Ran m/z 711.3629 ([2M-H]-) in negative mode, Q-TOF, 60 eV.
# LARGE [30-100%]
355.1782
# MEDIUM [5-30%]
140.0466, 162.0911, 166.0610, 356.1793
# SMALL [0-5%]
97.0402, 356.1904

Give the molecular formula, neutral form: C19H24N4O3. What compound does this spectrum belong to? 5-hydroxy-1-methyl-N-[(1s,3s)-3-(3-phenylbutanamido)cyclobutyl]-1H-pyrazole-3-carboxamide. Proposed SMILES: CC(CC(=O)NC1CC(NC(=O)c2cc(O)n(C)n2)C1)c1ccccc1.
